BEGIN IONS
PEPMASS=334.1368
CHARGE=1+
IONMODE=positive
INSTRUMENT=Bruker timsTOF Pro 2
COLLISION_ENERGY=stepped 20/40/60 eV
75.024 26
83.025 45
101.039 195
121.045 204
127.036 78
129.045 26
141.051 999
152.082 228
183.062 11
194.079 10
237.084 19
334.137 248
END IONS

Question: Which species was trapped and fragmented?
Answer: [M+H]+
Question: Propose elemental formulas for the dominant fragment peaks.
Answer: 152.082 C7H10N3O+; 141.051 C8H7F2+; 127.036 C7H5F2+; 121.045 C8H6F+; 101.039 C8H5+
Question: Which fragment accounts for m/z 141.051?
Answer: C8H7F2+
Question: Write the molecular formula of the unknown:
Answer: C17H17F2N3O2
Question: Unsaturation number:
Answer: 10
Question: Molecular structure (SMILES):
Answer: CCCc1nc(-c2noc(CC(C)c3ccc(F)cc3F)n2)co1
